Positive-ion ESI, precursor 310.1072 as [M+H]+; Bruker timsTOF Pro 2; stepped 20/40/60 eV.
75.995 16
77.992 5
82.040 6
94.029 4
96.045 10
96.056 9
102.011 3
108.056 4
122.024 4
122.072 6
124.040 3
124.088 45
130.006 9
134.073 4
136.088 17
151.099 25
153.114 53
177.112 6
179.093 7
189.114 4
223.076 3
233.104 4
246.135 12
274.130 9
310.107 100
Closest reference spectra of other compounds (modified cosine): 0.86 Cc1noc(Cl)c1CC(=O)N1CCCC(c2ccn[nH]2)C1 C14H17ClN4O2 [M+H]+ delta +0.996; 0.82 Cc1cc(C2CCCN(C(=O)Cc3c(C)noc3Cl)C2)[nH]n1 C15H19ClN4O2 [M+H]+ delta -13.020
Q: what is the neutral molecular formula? C13H16ClN5O2
Proposed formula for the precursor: C13H17ClN5O2+
Assign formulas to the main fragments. 246.135 C12H16N5O+; 153.114 C7H13N4+; 151.099 C7H11N4+; 124.088 C6H10N3+; 75.995 C2H3ClN+
Groups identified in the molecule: amide; piperidine; aryl chloride
Connectivity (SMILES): Cc1noc(Cl)c1CC(=O)N1CCCC(c2nnc[nH]2)C1
